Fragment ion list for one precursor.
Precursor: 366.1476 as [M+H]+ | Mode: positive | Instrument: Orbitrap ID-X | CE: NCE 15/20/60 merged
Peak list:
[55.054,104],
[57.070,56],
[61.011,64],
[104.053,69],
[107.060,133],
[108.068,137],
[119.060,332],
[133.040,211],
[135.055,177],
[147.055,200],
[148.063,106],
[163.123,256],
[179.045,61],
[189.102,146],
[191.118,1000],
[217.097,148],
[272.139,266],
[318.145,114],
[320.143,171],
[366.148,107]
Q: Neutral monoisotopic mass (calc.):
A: 365.1409
Q: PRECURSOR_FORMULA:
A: C17H24N3O4S+
Q: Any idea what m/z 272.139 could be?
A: C15H18N3O2+
Q: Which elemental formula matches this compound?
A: C17H23N3O4S
Q: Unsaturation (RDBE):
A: 8
Q: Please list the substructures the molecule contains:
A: carboxylic acid; lactam; urea; thioether; benzene ring
Q: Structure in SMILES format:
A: CSCCC(NC(=O)N1c2ccccc2NC(=O)C1C(C)C)C(=O)O
